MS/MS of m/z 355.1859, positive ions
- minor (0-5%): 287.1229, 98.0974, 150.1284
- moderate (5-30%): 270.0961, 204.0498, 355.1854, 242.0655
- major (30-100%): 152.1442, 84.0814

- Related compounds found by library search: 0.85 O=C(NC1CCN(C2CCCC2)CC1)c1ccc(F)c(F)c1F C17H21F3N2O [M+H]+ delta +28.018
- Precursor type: [M+H]+
- Which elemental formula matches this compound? C16H21F3N6
- Give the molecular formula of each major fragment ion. 270.0961 C11H11F3N5+; 152.1442 C10H18N+; 84.0814 C5H10N+
- Proposed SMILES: c12nc[nH]c1nc(C(F)(F)F)nc2NC1CCN(C2CCCC2)CC1
- MS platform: Bruker timsTOF Pro 2
- Energy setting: 40 eV
- CCS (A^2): 174.9
